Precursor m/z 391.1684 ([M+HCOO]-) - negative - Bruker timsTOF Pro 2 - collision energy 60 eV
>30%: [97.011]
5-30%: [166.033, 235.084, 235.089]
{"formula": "C19H26N2O2S", "smiles": "c1c(C(=O)NC2CC3CN(C(=O)CC4CC4(C)C)CC32)csc1C"}
